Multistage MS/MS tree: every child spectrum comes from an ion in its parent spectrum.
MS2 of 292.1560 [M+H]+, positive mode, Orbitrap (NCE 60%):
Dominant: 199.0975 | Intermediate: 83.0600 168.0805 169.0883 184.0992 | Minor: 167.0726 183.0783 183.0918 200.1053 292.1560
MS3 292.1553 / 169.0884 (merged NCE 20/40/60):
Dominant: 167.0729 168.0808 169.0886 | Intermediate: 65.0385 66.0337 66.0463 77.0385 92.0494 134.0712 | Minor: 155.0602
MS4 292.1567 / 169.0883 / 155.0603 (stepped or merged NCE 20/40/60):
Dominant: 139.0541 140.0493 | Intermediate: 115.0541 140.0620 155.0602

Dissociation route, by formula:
C17H18N5+, minus C5H7N4 gives C12H11N+
Formula	C17H17N5
Smiles	Cc1cc(N)nc(Nc2ccc(Nc3ccccc3)cc2)n1
